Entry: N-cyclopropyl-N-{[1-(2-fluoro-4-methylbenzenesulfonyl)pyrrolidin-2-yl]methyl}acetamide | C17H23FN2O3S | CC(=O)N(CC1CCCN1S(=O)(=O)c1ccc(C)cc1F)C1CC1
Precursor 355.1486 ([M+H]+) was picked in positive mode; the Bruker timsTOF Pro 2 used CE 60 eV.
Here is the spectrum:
70.065 (32, C4H8N+), 84.081 (100, C5H10N+), 94.066 (27, C6H8N+), 96.081 (19, C6H10N+), 108.081 (19, C7H10N+), 113.084 (32, C6H11NO+), 122.097 (28, C8H12N+), 126.092 (47, C7H12NO+)
Collision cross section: 176.3
